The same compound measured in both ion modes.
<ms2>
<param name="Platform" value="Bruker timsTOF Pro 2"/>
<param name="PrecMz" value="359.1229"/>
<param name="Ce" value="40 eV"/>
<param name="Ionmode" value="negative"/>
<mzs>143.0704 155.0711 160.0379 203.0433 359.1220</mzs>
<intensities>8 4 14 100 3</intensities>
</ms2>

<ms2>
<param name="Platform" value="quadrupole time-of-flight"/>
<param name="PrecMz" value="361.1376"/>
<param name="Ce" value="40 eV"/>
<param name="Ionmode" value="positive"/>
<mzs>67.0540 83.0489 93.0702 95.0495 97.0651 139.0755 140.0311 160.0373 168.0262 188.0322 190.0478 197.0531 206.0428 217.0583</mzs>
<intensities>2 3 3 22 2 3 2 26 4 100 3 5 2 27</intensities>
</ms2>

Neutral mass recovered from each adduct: 360.1302 from 359.1229 as [M-H]-, 360.1303 from 361.1376 as [M+H]+.
1. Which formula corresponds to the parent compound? C16H19F3N2O4
2. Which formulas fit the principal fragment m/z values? from the [M+H]+ precursor, 217.0583 C9H8F3N2O+, 188.0322 C8H5F3NO+, 160.0373 C7H5F3N+, 139.0755 C8H11O2+, 95.0495 C6H7O+
3. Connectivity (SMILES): Cc1nc(C(F)(F)F)ccc1C(=O)NCC(C(=O)O)C1CCOCC1
4. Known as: 3-{[2-methyl-6-(trifluoromethyl)pyridin-3-yl]formamido}-2-(oxan-4-yl)propanoic acid
